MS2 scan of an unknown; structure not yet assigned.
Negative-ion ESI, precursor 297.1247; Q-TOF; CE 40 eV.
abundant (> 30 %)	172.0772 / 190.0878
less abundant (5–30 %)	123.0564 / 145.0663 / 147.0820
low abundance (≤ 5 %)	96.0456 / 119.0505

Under [M-H]-, neutral M equals 297.1247 + 1.0073 = 298.1320 Da.
The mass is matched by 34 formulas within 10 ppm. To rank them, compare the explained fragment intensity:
C17H18N2O3 +0.8 ppm, 100%
C14H19FN2O4 -3.0 ppm, 100%
C11H19N6O2P +4.2 ppm, 100%
Equal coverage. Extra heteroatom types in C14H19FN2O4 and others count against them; C17H18N2O3 stands (+0.8 ppm, RDBE 10).
Reading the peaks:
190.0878 C11H12NO2-, loss of C6H5NO
172.0772 C11H10NO-, loss of C6H7NO2
147.0820 C10H11O-, loss of C7H6N2O2
145.0663 C10H9O-, loss of C7H8N2O2
123.0564 C6H7N2O-, loss of C11H10O2
119.0505 C8H7O-, loss of C9H10N2O2
Note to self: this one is O=C(NCc1ccc(O)nc1)c1ccc2c(c1O)CCCC2, C17H18N2O3.
Some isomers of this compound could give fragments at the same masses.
